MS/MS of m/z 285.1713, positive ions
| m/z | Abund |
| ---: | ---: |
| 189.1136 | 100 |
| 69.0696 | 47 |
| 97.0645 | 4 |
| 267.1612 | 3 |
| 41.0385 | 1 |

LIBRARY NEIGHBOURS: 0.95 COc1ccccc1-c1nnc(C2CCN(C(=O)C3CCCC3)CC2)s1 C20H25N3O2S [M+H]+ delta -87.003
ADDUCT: [M+H]+
NEUTRAL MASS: 284.1637
FORMULA: C16H20N4O
PRECURSOR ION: C16H21N4O+
FRAGMENTS: 189.1136 C10H13N4+, 97.0645 C6H9O+, 69.0696 C5H9+
GROUPS: amide, benzene ring
SMILES: CCc1nc(-c2ccccc2NC(=O)C2CCCC2)n[nH]1
INSTRUMENT: Orbitrap ID-X
COLLISION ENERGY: NCE 30%
